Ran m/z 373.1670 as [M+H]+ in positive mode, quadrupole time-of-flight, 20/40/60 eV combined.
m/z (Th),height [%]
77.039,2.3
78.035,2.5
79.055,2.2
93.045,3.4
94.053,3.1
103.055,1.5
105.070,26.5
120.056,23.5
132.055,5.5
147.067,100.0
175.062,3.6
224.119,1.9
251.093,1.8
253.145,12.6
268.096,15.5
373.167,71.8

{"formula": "C22H20N4O2", "smiles": "Cc1cccc(COc2ccccc2C(=O)NCc2nnc3ccccn23)c1", "name": "2-[(3-methylphenyl)methoxy]-N-({[1,2,4]triazolo[4,3-a]pyridin-3-yl}methyl)benzamide"}
